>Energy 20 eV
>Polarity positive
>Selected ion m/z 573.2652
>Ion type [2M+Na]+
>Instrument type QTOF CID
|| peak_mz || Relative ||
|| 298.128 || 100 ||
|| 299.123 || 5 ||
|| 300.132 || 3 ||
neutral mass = 275.1382
formula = C13H17N5O2
